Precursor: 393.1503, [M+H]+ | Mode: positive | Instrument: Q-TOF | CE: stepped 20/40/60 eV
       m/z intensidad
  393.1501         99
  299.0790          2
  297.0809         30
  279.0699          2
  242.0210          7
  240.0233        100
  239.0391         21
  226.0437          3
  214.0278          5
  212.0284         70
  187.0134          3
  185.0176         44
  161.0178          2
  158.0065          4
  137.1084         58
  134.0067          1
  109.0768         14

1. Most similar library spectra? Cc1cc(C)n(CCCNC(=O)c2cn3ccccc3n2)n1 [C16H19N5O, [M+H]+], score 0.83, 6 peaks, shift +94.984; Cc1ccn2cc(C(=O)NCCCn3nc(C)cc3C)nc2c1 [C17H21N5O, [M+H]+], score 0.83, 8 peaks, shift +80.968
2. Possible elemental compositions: C20H20N6OS (+2.8 ppm), C13H29FN2O6S2 (-5.3 ppm), C16H28F4O2S2 (-9.3 ppm); 143 CHNOPSFCl formulas within 10 ppm
3. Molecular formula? C20H20N6OS
4. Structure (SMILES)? Cc1cc(C)n(CCCNC(=O)c2nccnc2-c2nc3ccccc3s2)n1
